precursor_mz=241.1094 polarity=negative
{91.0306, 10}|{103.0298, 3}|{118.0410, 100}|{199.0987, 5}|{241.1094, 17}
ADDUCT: [M-H]-
FORMULA: C13H14N4O
FRAGMENTS: 199.0987 C11H11N4-; 118.0410 C6H4N3-; 103.0298 C6H3N2-; 91.0306 C5H3N2-
RDBE: 9
GROUPS: lactam; nitrile; pyridine
SMILES: N#Cc1ccc(NC2CC(=O)N(C3CC3)C2)cn1
INSTRUMENT: Bruker timsTOF Pro 2
COLLISION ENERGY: 20/40/60 eV combined
CCS: 158.8
